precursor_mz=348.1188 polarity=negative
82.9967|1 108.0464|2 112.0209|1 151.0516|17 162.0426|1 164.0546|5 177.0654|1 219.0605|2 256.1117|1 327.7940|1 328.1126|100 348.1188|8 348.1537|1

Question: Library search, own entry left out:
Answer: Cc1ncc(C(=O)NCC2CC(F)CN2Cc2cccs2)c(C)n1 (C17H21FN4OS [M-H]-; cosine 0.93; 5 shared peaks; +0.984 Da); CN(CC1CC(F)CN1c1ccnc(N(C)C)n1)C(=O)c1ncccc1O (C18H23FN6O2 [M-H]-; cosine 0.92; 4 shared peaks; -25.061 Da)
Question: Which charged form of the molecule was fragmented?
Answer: [M-H]-
Question: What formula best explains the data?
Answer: C17H20FN3O2S
Question: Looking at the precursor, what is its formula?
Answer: C17H19FN3O2S-
Question: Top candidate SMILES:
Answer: Cn1cc(C(=O)NCC2CC(F)CN2Cc2cccs2)ccc1=O
Question: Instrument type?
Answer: Bruker timsTOF Pro 2
Question: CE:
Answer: stepped 20/40/60 eV
Question: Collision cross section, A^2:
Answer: 186.6
